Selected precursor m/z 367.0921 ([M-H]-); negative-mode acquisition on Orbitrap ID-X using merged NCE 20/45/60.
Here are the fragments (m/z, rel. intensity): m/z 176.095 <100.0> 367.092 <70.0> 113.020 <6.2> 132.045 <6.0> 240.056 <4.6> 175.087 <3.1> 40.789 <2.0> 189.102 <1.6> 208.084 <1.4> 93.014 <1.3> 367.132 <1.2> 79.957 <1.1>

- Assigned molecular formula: C17H18F2N2O3S
- What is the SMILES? CN(C)C(=O)Cc1ccc(NS(=O)(=O)Cc2cc(F)cc(F)c2)cc1
